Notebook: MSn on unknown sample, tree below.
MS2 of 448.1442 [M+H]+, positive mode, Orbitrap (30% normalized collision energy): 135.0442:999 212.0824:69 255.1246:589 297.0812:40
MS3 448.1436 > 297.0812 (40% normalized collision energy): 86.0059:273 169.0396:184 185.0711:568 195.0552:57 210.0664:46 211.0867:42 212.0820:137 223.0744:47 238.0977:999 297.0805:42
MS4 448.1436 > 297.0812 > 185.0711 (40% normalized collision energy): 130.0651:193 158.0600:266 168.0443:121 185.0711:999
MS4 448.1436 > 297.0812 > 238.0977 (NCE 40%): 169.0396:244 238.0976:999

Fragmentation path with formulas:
C23H22N5O3S+ -(C8H9NO2)-> C15H13N4OS+ -(CHNS)-> C14H12N3O+
Give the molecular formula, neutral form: C23H21N5O3S. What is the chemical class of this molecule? Organoheterocyclic compounds > Diazinanes > Piperazines. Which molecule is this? Amuvatinib. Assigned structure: S=C(NCc1ccc2c(c1)OCO2)N1CCN(c2ncnc3c2oc2ccccc23)CC1.
